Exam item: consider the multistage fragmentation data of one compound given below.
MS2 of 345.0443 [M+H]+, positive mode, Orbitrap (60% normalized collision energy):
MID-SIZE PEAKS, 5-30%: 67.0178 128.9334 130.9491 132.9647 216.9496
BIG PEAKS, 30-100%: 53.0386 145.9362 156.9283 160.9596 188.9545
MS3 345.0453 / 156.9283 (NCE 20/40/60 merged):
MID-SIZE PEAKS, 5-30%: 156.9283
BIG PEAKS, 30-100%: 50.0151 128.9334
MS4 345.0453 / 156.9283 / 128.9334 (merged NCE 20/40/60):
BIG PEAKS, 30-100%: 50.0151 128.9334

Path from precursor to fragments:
C13H18BrN2O4+, minus C8H16N2O3 gives C5H2BrO+, minus CO gives C4H2Br+
Predicted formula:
C13H17BrN2O4
Best-matching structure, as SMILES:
COC(=O)c1cc(Br)oc1CN1CCN(C(C)=O)CC1
